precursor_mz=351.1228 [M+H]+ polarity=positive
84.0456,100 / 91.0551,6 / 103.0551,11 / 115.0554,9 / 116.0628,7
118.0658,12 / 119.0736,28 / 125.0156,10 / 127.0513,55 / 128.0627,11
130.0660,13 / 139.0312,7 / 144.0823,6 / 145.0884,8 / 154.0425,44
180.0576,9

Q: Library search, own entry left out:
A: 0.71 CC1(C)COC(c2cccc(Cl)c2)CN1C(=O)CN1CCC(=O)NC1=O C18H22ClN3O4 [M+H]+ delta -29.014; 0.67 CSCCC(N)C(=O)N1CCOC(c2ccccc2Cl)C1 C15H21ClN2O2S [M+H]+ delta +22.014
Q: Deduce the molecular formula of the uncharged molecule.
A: C16H19ClN4O3
Q: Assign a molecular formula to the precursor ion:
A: C16H20ClN4O3+
Q: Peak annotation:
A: 154.0425 C8H9ClN+, 127.0513 C5H7N2O2+, 84.0456 C4H6NO+
Q: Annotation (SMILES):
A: O=C1CCN(CC(=O)N2CCNCC2c2cccc(Cl)c2)C(=O)N1
Q: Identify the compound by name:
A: 1-{2-[2-(3-chlorophenyl)piperazin-1-yl]-2-oxoethyl}-1,3-diazinane-2,4-dione
Q: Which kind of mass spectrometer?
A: Bruker timsTOF Pro 2
Q: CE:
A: 60 eV
Q: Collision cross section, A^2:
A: 185.3
